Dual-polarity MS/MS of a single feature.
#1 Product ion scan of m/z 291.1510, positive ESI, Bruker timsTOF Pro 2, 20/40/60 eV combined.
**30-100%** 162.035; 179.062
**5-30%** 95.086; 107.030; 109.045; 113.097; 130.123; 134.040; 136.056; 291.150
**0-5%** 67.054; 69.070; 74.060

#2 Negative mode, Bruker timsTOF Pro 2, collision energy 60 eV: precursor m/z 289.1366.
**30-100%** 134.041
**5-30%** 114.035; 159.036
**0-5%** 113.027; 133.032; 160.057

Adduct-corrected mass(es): 290.1437 from 291.1510 as [M+H]+, 290.1439 from 289.1366 as [M-H]-.
formula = C16H19FN2O2
fragments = from the [M+H]+ precursor, 179.062 C9H8FN2O+, 162.035 C9H5FNO+, 136.056 C8H7FN+, 134.040 C8H5FN+, 95.086 C7H11+
smiles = CC1(C)CC(NC(=O)c2c[nH]c3cc(F)ccc23)CCO1
name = N-(2,2-dimethyloxan-4-yl)-6-fluoro-1H-indole-3-carboxamide
